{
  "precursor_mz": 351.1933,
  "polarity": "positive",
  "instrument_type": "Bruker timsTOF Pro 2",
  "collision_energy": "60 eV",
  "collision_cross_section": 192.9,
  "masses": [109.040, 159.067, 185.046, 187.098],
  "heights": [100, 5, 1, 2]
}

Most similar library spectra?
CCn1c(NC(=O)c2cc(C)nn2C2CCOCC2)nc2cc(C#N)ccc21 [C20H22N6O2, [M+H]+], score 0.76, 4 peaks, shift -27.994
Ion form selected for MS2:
[M+H]+
Which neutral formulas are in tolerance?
C19H22N6O (+1.5 ppm), C18H26F4O2 (-2.5 ppm), C8H25ClF2N10O (-2.6 ppm), C19H30N2S2 (+2.8 ppm), C16H32ClN2O2P (-8.5 ppm); 43 CHNOPSFCl formulas within 10 ppm
Molecular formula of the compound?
C19H22N6O
What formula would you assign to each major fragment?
159.067 C8H7N4+; 109.040 C5H5N2O+
Proposed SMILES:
C(C)C(C)n1nc(C(=O)Nc2nc3cc(C#N)ccc3n2CC)cc1C
